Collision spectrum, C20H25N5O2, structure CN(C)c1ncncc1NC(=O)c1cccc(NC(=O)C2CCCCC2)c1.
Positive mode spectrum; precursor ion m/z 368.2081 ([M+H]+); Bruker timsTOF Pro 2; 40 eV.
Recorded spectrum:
83.086 60 C6H11+
111.081 40 C7H11O+
120.045 35 C7H6NO+
202.123 55 C13H16NO+
230.118 999 C14H16NO2+
